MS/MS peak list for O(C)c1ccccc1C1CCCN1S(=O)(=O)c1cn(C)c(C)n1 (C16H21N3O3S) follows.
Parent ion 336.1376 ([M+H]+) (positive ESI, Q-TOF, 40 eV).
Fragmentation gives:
strong (>30%): 91.055 121.066 146.073 159.023 161.097
medium (5-30%): 95.061 103.054 105.071 107.050 116.062 119.050 128.062 129.070 130.078 131.050 131.086 133.065 144.058 145.065 159.081
